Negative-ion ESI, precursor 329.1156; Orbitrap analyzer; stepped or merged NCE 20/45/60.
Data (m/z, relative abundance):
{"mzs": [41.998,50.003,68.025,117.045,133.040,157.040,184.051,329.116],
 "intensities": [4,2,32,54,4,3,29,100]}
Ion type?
[M-H]-
Candidate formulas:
C18H14N6O (-0.1 ppm), C13H25F2O3PS (-0.4 ppm), C12H19ClF4N4 (-1.7 ppm); 30 CHNOPSFCl formulas within 5 ppm
Which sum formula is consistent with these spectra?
C18H14N6O
For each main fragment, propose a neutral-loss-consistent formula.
184.051 C10H6N3O-; 68.025 C2H2N3-; 41.998 CNO-
Any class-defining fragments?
41.998 = cyanate
Inferred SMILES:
O=C(Nc1ccc(-n2ccnc2)cc1)c1ccc(-n2cnnc2)cc1
